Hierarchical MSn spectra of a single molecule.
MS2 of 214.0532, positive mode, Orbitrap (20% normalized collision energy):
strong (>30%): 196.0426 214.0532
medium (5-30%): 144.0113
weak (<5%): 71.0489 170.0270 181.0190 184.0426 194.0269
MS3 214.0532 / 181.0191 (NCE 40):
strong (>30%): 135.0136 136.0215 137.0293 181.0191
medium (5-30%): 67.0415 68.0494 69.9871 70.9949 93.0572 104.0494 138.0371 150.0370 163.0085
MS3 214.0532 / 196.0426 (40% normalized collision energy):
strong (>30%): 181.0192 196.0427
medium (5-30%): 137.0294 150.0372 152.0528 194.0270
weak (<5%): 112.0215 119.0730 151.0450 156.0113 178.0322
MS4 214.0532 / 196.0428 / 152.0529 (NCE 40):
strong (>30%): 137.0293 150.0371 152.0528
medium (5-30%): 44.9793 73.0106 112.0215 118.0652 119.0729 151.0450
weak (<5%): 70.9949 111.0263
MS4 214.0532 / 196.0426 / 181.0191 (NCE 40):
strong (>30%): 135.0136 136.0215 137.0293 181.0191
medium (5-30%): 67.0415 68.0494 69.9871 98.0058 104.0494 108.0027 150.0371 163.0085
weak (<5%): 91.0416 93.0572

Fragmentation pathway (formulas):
C9H12NO3S+, minus CH5O gives C8H7NO2S+
C9H12NO3S+, minus H2O gives C9H10NO2S+, minus CO2 gives C8H10NS+
C9H12NO3S+, minus H2O gives C9H10NO2S+, minus CH3 gives C8H7NO2S+
adduct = [M+H]+
formula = C9H11NO3S
smiles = s1c(C2CCCO2)nc(C)c1C(=O)O
